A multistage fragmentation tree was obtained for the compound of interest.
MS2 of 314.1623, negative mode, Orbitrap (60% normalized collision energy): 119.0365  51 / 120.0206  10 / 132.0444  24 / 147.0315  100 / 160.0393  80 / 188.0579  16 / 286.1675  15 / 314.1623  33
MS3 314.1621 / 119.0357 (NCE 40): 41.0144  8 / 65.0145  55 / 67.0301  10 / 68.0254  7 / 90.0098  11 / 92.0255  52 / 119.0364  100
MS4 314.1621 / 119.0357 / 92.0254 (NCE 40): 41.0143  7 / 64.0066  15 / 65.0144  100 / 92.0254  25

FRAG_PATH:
C16H20N5O2-, minus C11H17NO2 gives C5H3N4-, minus CHN gives C4H2N3-
ADDUCT: [M-H]-
FORMULA: C16H21N5O2
SMILES: CC(C)(C)C1CCN(C(=O)c2nc3cncnc3[nH]c2=O)CC1
